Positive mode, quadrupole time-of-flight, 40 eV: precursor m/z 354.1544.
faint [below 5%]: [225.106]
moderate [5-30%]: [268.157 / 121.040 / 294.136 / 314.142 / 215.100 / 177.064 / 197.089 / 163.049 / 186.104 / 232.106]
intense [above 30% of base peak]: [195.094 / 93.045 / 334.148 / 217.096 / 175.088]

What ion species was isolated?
[M+H]+
So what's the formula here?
C16H18F3N5O
Give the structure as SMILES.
Cc1cnc(C(=O)N2CCCC(c3nc(C(F)(F)F)cn3C)C2)cn1
